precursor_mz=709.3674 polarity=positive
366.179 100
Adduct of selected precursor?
[2M+Na]+
Which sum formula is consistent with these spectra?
C19H25N3O3
Parent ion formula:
C38H50N6NaO6+
What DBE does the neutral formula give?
9
Instrument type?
Bruker timsTOF Pro 2
Energy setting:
stepped 20/40/60 eV
Collision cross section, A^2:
261.1
